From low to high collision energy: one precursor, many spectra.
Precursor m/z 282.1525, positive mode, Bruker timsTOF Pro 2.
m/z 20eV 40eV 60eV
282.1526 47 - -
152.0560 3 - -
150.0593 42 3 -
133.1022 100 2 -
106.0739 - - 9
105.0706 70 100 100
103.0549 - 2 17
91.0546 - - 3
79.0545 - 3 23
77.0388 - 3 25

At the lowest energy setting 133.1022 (C10H13+) is the base peak; at the highest, 105.0706 (C8H9+) is.
Adduct	[M+H]+
Fragments	150.0593 C5H12NO2S+, 133.1022 C10H13+, 105.0706 C8H9+, 103.0549 C8H7+, 79.0545 C6H7+, 77.0388 C6H5+
Formula	C15H23NO2S
Smiles	C1CC(CNC(C)Cc2ccccc2C)S(=O)(=O)C1
Name	2-({[1-(2-methylphenyl)propan-2-yl]amino}methyl)-1lambda6-thiolane-1,1-dione
